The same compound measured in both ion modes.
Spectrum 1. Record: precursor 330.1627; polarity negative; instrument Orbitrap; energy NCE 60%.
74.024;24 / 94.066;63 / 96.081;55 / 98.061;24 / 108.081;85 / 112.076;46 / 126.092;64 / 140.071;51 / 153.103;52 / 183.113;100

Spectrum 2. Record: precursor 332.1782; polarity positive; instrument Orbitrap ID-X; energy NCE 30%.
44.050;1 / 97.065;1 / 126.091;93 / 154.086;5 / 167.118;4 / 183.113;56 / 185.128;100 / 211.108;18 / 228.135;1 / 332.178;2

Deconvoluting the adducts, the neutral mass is 331.1700 from 330.1627 as [M-H]-; 331.1709 from 332.1782 as [M+H]+.
What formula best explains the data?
C15H23F2N3O3
Give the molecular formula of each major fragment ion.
from the [M-H]- precursor, 183.113 C9H15N2O2-, 126.092 C7H12NO-, 108.081 C7H10N-, 96.081 C6H10N-, 94.066 C6H8N-
Deduced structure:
CNC(=O)C12CCOCC1CN(C(=O)NC1CCC(F)(F)C1)C2
